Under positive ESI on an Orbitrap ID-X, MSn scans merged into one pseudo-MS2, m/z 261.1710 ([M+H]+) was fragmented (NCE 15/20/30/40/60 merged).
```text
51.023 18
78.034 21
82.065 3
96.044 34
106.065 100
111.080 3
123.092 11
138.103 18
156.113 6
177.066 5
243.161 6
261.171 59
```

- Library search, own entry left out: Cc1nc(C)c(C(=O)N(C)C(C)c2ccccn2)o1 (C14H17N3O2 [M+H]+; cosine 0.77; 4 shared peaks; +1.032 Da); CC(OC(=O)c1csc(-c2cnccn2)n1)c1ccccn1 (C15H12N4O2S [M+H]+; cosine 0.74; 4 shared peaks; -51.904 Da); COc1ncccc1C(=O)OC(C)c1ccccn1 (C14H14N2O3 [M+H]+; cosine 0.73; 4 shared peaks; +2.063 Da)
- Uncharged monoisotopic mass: 260.1637
- What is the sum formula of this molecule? C14H20N4O
- Top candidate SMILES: CC(C)C(O)Cc1cn(C(C)c2ccccn2)nn1
